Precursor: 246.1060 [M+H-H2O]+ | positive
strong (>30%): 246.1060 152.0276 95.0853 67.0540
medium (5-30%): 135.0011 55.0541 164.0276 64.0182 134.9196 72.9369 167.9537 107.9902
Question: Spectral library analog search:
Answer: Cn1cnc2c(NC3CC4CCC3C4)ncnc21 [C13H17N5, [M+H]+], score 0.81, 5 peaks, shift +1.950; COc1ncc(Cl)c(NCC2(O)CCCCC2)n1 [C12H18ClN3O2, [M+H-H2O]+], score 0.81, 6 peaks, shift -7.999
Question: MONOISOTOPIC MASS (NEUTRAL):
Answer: 263.1092
Question: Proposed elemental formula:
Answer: C13H17N3OS
Question: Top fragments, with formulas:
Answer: 152.0276 C6H6N3S+; 95.0853 C7H11+; 67.0540 C5H7+
Question: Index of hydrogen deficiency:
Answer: 7
Question: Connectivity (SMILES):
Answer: C1CCC(O)(CNc2ncnc3sccc23)CC1
Question: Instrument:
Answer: Orbitrap ID-X, MSn scans merged into one pseudo-MS2
Question: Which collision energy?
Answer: stepped or merged NCE 20/40/45/60
